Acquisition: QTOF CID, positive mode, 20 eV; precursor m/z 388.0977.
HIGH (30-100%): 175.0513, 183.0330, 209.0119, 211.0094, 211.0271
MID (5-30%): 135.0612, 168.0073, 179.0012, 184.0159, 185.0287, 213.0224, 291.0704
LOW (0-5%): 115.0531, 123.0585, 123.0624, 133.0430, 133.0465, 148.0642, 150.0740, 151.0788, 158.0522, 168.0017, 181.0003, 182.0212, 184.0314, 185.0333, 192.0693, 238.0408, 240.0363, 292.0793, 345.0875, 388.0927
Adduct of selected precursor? [M+H]+. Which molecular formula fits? C18H15ClFN5O2. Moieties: amide; methoxy; benzene ring; aryl fluoride; aryl chloride. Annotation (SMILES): COc1cc(-n2cnnn2)c(Cl)cc1C(=O)NC1CC1c1cccc(F)c1.
